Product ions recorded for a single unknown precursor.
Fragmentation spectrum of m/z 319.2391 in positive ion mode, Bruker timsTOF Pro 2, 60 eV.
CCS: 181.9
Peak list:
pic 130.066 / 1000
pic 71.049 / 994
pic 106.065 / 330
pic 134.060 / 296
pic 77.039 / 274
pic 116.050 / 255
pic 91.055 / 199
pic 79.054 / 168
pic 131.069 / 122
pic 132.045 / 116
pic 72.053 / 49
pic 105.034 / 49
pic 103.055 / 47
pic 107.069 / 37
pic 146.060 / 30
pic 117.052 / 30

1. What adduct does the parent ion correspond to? [M+H]+
2. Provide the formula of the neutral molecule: C19H30N2O2
3. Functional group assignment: amide, aniline nitrogen, benzene ring
4. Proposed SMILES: CCCN(C(=O)c1ccccc1NCCC1CCCO1)C(C)C
